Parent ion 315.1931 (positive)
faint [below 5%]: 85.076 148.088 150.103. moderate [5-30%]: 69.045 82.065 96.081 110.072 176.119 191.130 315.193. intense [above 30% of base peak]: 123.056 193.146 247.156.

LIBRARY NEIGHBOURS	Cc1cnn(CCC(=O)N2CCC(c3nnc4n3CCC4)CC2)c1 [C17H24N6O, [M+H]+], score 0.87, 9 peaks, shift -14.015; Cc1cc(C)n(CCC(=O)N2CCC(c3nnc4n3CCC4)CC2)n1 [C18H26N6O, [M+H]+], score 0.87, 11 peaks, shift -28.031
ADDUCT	[M+H]+
NEUTRAL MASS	314.1855
FORMULA	C16H22N6O
PRECURSOR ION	C16H23N6O+
FRAGMENTS	247.156 C13H19N4O+; 193.146 C10H17N4+; 123.056 C6H7N2O+
SMILES	O=C(CCn1cccn1)N1CCC(c2nnc3n2CCC3)CC1
INSTRUMENT	Bruker timsTOF Pro 2
COLLISION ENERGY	stepped 20/40/60 eV
CCS	168.2
